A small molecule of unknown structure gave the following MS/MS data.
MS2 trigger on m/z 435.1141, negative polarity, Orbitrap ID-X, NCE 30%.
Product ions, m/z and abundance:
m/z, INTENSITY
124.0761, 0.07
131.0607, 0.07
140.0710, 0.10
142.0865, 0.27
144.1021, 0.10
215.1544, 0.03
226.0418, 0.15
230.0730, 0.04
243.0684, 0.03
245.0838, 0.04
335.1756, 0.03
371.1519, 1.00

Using [M-H]-, the arithmetic 435.1141 + 1.0073 gives 436.1214 Da for M.
Accurate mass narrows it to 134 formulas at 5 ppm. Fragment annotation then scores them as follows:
C17H23F3N4O2S2 -0.2 ppm, 46%
C19H21FN4O5S -0.7 ppm, 46%
C22H17F5N2O2 +0.8 ppm, 45%
C21H25ClN2O4S -2.2 ppm, 98%
C21H25ClN2O4S was retained as the molecular formula: -2.2 ppm, RDBE 10, best fragment agreement.
Fragment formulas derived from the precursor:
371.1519 C21H24ClN2O2-, loss of sulfur dioxide (O2S)
230.0730 C14H13ClN-, loss of C7H11NO4S
226.0418 C14H9ClN-, loss of C7H15NO4S
144.1021 C7H14NO2-, loss of C14H10ClNO2S
142.0865 C7H12NO2-, loss of C14H12ClNO2S
131.0607 C8H7N2-, loss of C13H17ClO4S
124.0761 C7H10NO-, loss of C14H14ClNO3S
Portions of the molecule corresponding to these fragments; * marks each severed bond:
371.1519 *c1cc(Cl)ccc1C(NCCCCCCC(=O)O)c1ccccc1N(*)C
144.1021 *NCCCCCCC(=O)O
142.0865 *NCCCCCCC(=O)O
124.0761 *NCCCCCCC(*)=O
Top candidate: Tianeptine, C21H25ClN2O4S, SMILES CN1c2ccccc2C(NCCCCCCC(=O)O)c2ccc(Cl)cc2S1(=O)=O
Class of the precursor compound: Lipids and lipid-like molecules > Fatty Acyls > Fatty acids and conjugates
